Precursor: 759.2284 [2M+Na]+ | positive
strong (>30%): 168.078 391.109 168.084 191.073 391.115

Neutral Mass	368.1195
Formula	C20H20N2O3S
Smiles	COc1ccccc1S(=O)(=O)N(C)C(c1ccccc1)c1ccccn1
Name	2-methoxy-N-methyl-N-[phenyl(pyridin-2-yl)methyl]benzene-1-sulfonamide
Instrument	Bruker timsTOF Pro 2
Collision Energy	60 eV
Ccs	265.0
